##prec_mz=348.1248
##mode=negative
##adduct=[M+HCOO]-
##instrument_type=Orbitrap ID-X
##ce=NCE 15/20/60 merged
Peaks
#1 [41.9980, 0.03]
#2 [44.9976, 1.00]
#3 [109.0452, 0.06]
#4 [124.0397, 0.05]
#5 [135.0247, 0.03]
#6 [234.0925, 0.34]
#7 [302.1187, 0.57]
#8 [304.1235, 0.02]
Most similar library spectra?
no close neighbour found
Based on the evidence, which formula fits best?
C17H18FNO3
Assigned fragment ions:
302.1187 C17H17FNO3-
Substructure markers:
41.9980 = cyanate
Enter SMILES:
O=C(Cc1ccc(F)cc1)NCC(O)(c1ccco1)C1CC1
